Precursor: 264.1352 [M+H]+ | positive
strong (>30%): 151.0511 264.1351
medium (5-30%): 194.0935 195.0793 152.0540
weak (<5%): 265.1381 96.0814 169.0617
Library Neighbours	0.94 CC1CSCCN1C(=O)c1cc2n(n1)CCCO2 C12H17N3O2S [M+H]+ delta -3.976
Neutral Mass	263.1270
Formula	C13H17N3O3
Groups	amide; morpholine; pyrazole
Smiles	O=C(c1cc2n(n1)CCCO2)N1CCOCC12CC2
Instrument	Bruker timsTOF Pro 2
Collision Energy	20 eV
Ccs	157.2
